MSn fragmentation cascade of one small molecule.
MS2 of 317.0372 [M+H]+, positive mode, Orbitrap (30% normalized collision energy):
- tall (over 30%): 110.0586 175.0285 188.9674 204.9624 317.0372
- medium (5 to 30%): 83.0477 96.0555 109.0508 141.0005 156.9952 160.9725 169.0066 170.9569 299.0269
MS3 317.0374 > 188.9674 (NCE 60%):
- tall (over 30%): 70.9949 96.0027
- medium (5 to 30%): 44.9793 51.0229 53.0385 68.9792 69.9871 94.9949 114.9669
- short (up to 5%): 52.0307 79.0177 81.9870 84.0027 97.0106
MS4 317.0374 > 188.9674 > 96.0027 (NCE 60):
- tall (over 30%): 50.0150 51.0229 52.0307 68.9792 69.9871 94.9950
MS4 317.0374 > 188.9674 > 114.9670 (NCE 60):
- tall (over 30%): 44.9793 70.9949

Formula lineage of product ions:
C10H13N4O4S2+ -(C4H8N4O)-> C6H5O3S2+ -(CHO3S)-> C5H4S+
C10H13N4O4S2+ -(C4H8N4O)-> C6H5O3S2+ -(C2H2O3)-> C4H3S2+
1. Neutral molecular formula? C10H12N4O4S2
2. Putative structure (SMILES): Cc1cc(S(=O)(=O)NCCc2ncn[nH]2)sc1C(=O)O
